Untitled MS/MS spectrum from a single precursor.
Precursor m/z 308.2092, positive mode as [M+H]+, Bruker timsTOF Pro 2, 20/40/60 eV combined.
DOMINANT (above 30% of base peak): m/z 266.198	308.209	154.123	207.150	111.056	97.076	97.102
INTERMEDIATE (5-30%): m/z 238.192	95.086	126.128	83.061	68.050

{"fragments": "266.198 C13H24N5O+; 154.123 C9H16NO+; 126.128 C8H16N+; 97.102 C7H13+; 95.086 C7H11+; 68.050 C4H6N+", "formula": "C15H25N5O2", "smiles": "CC(=O)N(C)Cc1cn(CC(=O)NC2CCC(C)CC2)nn1"}
